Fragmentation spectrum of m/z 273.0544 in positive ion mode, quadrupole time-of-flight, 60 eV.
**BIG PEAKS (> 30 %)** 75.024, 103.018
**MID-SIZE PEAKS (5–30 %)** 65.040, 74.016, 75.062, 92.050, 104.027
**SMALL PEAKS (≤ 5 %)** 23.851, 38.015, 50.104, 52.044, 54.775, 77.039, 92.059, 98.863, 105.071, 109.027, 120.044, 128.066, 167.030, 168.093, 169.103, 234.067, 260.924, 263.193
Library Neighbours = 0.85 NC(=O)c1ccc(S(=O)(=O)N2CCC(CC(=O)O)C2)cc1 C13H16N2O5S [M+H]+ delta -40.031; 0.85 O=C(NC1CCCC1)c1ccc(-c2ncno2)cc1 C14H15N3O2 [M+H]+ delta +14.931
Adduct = [M+H]+
Candidate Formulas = C8H6F2N6O3 (+0.7 ppm), C10H12N2O5S (+1.6 ppm), C10H12F4O2S (-8.4 ppm); 45 CHNOPSFCl formulas within 10 ppm
Formula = C10H12N2O5S
Fragments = 103.018 C7H3O+; 75.024 C6H3+; 74.016 C6H2+
Smiles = NC(=O)c1ccc(S(=O)(=O)NCCC(=O)O)cc1
Name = 3-(4-carbamoylbenzenesulfonamido)propanoic acid
